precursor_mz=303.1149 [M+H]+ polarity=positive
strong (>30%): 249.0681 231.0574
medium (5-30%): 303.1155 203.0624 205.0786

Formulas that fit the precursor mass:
C17H19O3P (+1.5 ppm), C16H15FN2O3 (+3.2 ppm), C7H20FN6O2PS (-4.6 ppm), C8H20ClFN6OS (-5.2 ppm), C13H19FN2O3S (-8.0 ppm); 51 CHNOPSFCl formulas within 10 ppm
Q: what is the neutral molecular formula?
C16H15FN2O3
Identify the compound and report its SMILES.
Cc1cc(=O)c(C(=O)OCC2CC2)nn1-c1ccccc1F
What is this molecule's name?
cyclopropylmethyl 1-(2-fluorophenyl)-6-methyl-4-oxo-1,4-dihydropyridazine-3-carboxylate
Instrument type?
Bruker timsTOF Pro 2
Which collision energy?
20 eV
CCS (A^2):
166.9
